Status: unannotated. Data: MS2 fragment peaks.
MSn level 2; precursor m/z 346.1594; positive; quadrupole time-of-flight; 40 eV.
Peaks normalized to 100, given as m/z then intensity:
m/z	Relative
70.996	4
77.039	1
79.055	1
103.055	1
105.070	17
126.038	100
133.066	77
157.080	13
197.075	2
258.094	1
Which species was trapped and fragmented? [M+H]+
Seeing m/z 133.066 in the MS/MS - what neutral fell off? C9H15N3OS
Neutral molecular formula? C18H23N3O2S
Which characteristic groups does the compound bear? amide; benzene ring; thiazole
Common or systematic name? 2-[(3,5-dimethylphenyl)formamido]-N-[(2-ethyl-1,3-thiazol-4-yl)methyl]-N-methylacetamide
Annotation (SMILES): CCc1nc(CN(C)C(=O)CNC(=O)c2cc(C)cc(C)c2)cs1
